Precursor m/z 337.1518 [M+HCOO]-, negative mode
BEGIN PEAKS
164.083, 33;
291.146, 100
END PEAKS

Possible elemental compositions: C14H20N4O3 (+0.2 ppm), C12H22F2N4S (+0.9 ppm), C9H21ClN8O (+3.1 ppm), C11H21FN4O4 (-3.7 ppm), C9H20F4N4O2 (+4.6 ppm); 8 CHNOPSFCl formulas within 5 ppm
Based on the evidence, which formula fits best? C14H20N4O3
Propose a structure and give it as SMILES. CN(C)C(=O)c1cc(NC(=O)NC2(C)CCOC2)ccn1
Compound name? N,N-dimethyl-4-{[(3-methyloxolan-3-yl)carbamoyl]amino}pyridine-2-carboxamide
Instrument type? Orbitrap ID-X
Energy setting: 15% (normalized)
